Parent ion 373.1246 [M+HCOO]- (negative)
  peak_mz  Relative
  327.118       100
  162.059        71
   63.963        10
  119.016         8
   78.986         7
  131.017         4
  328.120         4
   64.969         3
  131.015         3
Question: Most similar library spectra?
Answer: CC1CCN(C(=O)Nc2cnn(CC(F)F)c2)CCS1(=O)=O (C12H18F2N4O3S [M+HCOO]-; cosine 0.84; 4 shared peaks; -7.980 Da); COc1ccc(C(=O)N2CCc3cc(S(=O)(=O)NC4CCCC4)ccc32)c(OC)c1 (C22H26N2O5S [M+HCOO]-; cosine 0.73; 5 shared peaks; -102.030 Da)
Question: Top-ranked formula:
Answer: C15H21FN2O3S
Question: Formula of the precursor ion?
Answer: C16H22FN2O5S-
Question: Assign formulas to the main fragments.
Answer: 327.118 C15H20FN2O3S-; 162.059 C6H12NO2S-; 119.016 C4H7O2S-; 78.986 CH3O2S-; 63.963 O2S-
Question: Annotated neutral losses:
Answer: CH2O2 (formic acid from the adduct) to 327.118
Question: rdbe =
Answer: 6
Question: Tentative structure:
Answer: Cc1cc(CNC(=O)CC2CS(=O)(=O)CCN2C)ccc1F
Question: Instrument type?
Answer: Bruker timsTOF Pro 2
Question: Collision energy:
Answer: 20/40/60 eV combined
Question: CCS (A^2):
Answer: 185.2
